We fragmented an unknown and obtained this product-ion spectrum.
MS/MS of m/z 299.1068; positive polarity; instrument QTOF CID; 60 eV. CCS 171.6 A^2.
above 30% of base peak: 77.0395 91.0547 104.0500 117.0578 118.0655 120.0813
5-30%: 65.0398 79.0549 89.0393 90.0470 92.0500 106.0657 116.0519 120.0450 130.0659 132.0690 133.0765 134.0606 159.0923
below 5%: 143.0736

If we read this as [M+H]+, the neutral should be 299.1068 - 1.0073 = 298.0995 Da.
Taking C13H18N2O4S from the 42 candidates at 10 ppm (+2.7 ppm error, RDBE 6).
Identify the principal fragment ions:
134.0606 C8H8NO+, loss of C5H11NO3S
120.0813 C8H10N+, loss of C5H9NO4S
118.0655 C8H8N+, loss of C5H11NO4S
117.0578 C8H7N+, loss of C5H12NO4S
106.0657 C7H8N+, loss of C6H11NO4S
104.0500 C7H6N+, loss of C6H13NO4S
91.0547 C7H7+, loss of C6H12N2O4S
89.0393 C7H5+, loss of C6H14N2O4S
77.0395 C6H5+, loss of C7H14N2O4S; phenyl
Fragment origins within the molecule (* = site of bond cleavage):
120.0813 *CNc1cccc(*)c1C
118.0655 *CNc1cccc(*)c1C
117.0578 *CNc1cccc(*)c1C
106.0657 *Nc1cccc(*)c1C
Best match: c1(NCC(=O)OC)cccc(S(=O)(=O)NC2CC2)c1C [C13H18N2O4S]
